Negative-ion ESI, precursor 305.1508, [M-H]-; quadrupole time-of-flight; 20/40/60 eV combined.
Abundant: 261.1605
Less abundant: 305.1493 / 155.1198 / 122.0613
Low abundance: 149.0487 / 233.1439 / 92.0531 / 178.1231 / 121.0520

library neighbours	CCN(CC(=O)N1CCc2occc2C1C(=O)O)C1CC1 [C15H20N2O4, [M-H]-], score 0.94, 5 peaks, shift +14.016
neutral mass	306.1580
formula	C16H22N2O4
neutral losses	CO2 (carbon dioxide) to 261.1605
smiles	CC1(C)CCN(CC(=O)N2CCc3occc3C2C(=O)O)C1
